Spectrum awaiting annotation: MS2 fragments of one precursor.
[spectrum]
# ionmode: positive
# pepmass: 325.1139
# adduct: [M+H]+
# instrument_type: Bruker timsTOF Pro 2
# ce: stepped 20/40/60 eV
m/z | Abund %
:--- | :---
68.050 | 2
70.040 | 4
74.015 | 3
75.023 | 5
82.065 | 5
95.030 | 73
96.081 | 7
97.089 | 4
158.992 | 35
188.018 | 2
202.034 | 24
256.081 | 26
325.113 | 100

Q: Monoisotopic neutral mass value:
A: 324.1056
Q: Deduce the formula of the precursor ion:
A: C14H18FN4O2S+
Q: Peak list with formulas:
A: 256.081 C12H15FNO2S+; 202.034 C8H9FNO2S+; 158.992 C6H4FO2S+; 96.081 C6H10N+; 95.030 C6H4F+
Q: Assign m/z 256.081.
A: C12H15FNO2S+
Q: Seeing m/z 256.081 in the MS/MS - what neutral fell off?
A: C2H3N3
Q: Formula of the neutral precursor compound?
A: C14H17FN4O2S
Q: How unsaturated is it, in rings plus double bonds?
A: 8
Q: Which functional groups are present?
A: sulfonamide, benzene ring, piperidine, aryl fluoride
Q: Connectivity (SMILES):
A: O=S(=O)(c1cccc(F)c1)N1CCCC(Cn2cncn2)C1
